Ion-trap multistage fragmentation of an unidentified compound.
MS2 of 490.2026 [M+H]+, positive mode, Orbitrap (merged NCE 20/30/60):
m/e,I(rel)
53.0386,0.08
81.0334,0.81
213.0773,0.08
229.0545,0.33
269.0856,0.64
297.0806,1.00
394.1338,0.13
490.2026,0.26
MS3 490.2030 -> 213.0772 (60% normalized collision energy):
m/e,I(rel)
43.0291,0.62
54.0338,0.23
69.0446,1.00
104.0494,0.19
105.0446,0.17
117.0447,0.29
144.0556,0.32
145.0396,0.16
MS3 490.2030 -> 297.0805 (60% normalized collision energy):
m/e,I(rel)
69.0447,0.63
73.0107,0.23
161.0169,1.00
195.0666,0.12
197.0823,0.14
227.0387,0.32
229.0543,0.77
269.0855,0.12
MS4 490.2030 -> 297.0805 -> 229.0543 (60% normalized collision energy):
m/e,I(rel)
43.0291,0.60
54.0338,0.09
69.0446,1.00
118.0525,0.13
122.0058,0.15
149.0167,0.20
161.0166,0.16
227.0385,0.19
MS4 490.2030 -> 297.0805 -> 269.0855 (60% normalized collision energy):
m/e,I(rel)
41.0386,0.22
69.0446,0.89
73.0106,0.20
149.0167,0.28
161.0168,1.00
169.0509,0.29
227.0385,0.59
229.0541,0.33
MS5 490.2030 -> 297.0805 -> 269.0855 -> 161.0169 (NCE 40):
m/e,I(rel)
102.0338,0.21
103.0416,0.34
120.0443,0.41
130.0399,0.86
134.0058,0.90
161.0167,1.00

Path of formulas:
C25H28N7O2S+ -(C10H15N3O)-> C15H13N4OS+ -(C4H4O)-> C11H9N4S+
C25H28N7O2S+ -(C10H15N3O)-> C15H13N4OS+ -(CO)-> C14H13N4S+
{"formula": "C25H27N7O2S", "smiles": "CCC(Sc1nc2ccccc2c2nc(CCn3nc(C)cc3C)nn12)C(=O)NCc1ccco1"}
